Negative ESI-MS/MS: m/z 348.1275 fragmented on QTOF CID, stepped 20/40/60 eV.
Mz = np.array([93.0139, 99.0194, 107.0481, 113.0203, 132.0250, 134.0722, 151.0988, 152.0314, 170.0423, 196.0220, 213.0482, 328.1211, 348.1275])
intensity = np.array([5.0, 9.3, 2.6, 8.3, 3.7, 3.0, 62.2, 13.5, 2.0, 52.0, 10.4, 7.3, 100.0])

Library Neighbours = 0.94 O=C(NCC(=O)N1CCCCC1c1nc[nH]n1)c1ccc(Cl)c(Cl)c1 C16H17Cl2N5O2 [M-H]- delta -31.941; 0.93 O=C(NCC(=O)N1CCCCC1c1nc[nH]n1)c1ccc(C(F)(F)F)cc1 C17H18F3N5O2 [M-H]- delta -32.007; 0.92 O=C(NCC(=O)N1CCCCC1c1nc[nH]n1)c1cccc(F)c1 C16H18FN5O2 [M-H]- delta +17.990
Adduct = [M-H]-
Formula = C16H17F2N5O2
Fragments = 328.1211 C16H15FN5O2-, 213.0482 C9H7F2N2O2-, 196.0220 C9H4F2NO2-, 152.0314 C8H4F2N-, 151.0988 C7H11N4-, 113.0203 C6H3F2-, 99.0194 C3H3N2O2-, 93.0139 C6H2F-
Smiles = O=C(NCC(=O)N1CCCCC1c1nc[nH]n1)c1cc(F)cc(F)c1
